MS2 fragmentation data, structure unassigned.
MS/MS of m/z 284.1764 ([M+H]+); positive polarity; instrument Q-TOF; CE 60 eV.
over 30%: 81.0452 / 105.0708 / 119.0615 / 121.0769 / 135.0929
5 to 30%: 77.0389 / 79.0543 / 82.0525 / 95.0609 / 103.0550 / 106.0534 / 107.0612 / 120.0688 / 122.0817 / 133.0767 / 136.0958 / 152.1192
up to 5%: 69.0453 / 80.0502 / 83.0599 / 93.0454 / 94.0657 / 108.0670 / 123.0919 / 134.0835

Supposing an [M+H]+ ion, M works out to 284.1764 - 1.0073 = 283.1691 Da.
Taking C17H21N3O from the 14 candidates at 10 ppm (+2.3 ppm error, RDBE 9).
Interpretation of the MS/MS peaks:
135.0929 C8H11N2+, loss of C9H11NO
121.0769 C7H9N2+, loss of C10H13NO
120.0688 C7H8N2+, loss of C10H14NO
119.0615 C7H7N2+, loss of C10H15NO
105.0708 C8H9+, loss of C9H13N3O
81.0452 C4H5N2+, loss of C13H17NO
77.0389 C6H5+, loss of C11H17N3O; phenyl
In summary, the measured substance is Cc1ccccc1CC(=O)NCC1CCn2ccnc2C1, of composition C17H21N3O.
